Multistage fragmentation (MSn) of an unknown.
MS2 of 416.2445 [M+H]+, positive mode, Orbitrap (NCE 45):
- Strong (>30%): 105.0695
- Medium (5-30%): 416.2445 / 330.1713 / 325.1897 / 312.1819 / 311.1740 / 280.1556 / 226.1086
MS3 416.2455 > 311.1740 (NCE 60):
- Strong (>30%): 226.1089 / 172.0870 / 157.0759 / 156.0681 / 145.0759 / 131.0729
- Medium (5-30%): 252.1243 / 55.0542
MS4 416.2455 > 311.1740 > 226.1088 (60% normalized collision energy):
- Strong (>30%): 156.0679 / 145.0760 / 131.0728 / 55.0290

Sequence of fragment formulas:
C25H30N5O+ -(C8H9)-> C17H21N5O+ -(C5H9O)-> C12H12N5+
Empirical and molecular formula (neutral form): C25H29N5O. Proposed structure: COCC1CCN(c2nnc(-c3cn(C)c4ccccc34)n2CCc2ccccc2)C1.
